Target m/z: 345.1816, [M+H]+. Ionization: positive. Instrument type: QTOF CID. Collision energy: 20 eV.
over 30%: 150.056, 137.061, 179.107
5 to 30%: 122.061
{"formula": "C19H24N2O4", "precursor_ion": "C19H25N2O4+", "fragments": "179.107 C11H15O2+; 150.056 C8H8NO2+; 137.061 C8H9O2+; 122.061 C7H8NO+", "name": "N-[(3-methoxy-4-propoxyphenyl)methyl]-2-(3-methyl-2-oxo-1,2-dihydropyridin-1-yl)acetamide", "smiles": "c1(=O)c(C)cccn1CC(=O)NCc1ccc(OCCC)c(OC)c1"}
